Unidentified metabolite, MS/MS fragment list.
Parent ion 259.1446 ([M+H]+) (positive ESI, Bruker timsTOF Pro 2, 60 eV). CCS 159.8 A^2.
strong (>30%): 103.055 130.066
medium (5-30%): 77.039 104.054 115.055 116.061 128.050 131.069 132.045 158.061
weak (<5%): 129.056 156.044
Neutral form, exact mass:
258.1368
Q: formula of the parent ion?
C15H19N2O2+
Formula:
C15H18N2O2
Molecular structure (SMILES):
Oc1nc2ccccc2cc1CNC1CCCOC1
